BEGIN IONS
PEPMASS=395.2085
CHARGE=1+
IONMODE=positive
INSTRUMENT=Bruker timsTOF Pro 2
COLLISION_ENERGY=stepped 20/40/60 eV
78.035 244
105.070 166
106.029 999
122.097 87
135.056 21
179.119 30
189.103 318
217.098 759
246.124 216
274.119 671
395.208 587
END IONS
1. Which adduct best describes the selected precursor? [M+H]+
2. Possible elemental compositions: C22H26N4O3 (+1.9 ppm), C19H33ClF2N2S (-2.2 ppm), C15H31N4O6P (+7.9 ppm); 72 CHNOPSFCl formulas within 10 ppm
3. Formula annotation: C22H26N4O3
4. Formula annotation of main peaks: 274.119 C14H16N3O3+, 246.124 C13H16N3O2+, 217.098 C12H13N2O2+, 189.103 C11H13N2O+, 122.097 C8H12N+, 106.029 C6H4NO+, 105.070 C8H9+, 78.035 C5H4N+
5. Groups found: amide; benzene ring; pyridine; piperidine
6. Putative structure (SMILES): O=C(CNC(=O)C1CCCN(C(=O)c2ccncc2)C1)NCCc1ccccc1
